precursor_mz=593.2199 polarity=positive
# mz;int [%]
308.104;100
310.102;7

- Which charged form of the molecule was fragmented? [2M+Na]+
- Provide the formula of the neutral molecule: C12H19N3O3S
- MS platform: Bruker timsTOF Pro 2
- Collision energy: 20/40/60 eV combined
- CCS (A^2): 242.2
